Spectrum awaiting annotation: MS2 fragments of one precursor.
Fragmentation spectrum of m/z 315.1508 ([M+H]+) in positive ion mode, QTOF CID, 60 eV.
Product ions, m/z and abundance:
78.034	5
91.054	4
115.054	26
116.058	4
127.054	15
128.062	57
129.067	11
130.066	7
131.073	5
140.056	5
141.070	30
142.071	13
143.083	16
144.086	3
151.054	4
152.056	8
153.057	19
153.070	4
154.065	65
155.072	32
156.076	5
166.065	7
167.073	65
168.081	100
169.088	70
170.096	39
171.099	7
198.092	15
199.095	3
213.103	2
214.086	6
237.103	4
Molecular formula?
C18H19FN2O2
Give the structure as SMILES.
Cc1cccc(-c2cncc(C(=O)N3CC(F)CC3CO)c2)c1
